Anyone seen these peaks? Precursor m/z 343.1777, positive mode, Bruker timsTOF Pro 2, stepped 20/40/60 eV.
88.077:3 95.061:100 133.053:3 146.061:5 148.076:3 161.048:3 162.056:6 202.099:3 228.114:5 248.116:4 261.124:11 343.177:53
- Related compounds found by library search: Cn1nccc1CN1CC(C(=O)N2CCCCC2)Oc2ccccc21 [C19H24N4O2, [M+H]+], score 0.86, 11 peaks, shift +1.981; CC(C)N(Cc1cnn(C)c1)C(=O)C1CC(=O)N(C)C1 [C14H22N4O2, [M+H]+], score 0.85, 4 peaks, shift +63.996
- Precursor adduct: [M+H]+
- Exact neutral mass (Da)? 342.1692
- State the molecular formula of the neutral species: C18H22N4O3
- Structure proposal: Cn1nccc1CN1CC(C(=O)N2CCOCC2)Oc2ccccc21
